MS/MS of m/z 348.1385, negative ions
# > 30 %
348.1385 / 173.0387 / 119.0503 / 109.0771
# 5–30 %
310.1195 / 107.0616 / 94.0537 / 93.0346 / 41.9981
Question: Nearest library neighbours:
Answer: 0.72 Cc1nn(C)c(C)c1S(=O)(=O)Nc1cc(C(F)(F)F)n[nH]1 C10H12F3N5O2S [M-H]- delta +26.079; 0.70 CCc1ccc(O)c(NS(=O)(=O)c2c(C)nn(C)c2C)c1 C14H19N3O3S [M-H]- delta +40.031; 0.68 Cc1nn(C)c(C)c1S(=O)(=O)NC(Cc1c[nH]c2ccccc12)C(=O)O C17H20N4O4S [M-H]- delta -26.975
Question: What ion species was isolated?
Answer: [M-H]-
Question: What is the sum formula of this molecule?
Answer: C17H23N3O3S
Question: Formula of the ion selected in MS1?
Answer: C17H22N3O3S-
Question: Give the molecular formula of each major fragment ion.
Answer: 173.0387 C6H9N2O2S-; 119.0503 C8H7O-; 109.0771 C6H9N2-
Question: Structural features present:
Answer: phenol, sulfonamide, benzene ring, piperidine, pyrazole
Question: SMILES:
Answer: Cc1nn(C)c(C)c1S(=O)(=O)N1CCC(c2ccc(O)cc2)CC1
Question: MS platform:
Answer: Orbitrap ID-X, MSn scans merged into one pseudo-MS2
Question: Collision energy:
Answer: merged NCE 20/40/45/60
